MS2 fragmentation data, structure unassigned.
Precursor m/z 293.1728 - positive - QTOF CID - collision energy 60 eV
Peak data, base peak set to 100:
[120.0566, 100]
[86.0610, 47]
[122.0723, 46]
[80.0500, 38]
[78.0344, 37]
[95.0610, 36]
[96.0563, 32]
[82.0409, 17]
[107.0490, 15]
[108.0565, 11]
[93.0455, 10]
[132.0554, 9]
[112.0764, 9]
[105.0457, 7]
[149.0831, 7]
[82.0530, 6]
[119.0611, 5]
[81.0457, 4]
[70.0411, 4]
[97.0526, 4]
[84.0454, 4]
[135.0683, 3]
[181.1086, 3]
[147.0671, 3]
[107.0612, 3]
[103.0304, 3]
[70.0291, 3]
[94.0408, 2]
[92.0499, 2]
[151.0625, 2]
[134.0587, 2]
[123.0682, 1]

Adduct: [M+H]+
Neutral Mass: 292.1648
Formula: C13H20N6O2
Smiles: COC1CC(c2ncn[nH]2)N(Cc2noc(C(C)C)n2)C1
Name: 3-{[(2S,4R)-4-methoxy-2-(1H-1,2,4-triazol-5-yl)pyrrolidin-1-yl]methyl}-5-(propan-2-yl)-1,2,4-oxadiazole
